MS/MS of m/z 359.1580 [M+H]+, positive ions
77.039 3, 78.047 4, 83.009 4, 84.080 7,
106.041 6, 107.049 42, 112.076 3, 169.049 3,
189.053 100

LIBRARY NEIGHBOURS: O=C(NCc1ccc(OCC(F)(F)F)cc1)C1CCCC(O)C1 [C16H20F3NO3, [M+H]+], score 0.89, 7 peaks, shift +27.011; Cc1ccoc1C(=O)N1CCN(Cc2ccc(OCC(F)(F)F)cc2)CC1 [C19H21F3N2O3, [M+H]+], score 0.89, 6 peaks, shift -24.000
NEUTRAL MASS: 358.1504
CANDIDATE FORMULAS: C13H27ClN2O7 (+0.1 ppm), C17H21F3N2O3 (+0.8 ppm), C14H22F4N2O4 (-2.4 ppm), C25H20F2 (-7.2 ppm), C19H28ClFOS (-7.3 ppm); 72 CHNOPSFCl formulas within 10 ppm
FORMULA: C17H21F3N2O3
FRAGMENTS: 189.053 C9H8F3O+, 107.049 C7H7O+, 106.041 C7H6O+, 84.080 C5H10N+, 83.009 C2H2F3+, 78.047 C6H6+, 77.039 C6H5+
DIAGNOSTIC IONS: 107.049 = hydroxybenzyl; 84.080 = tetrahydropyridinium (piperidine type); 77.039 = phenyl
RDBE: 7
GROUPS: amide; benzene ring; piperidine; trifluoromethyl
SMILES: CC(=O)N1CCC(C(=O)NCc2ccc(OCC(F)(F)F)cc2)CC1
NAME: 1-acetyl-N-{[4-(2,2,2-trifluoroethoxy)phenyl]methyl}piperidine-4-carboxamide
INSTRUMENT: Bruker timsTOF Pro 2
COLLISION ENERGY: 60 eV
CCS: 173.5
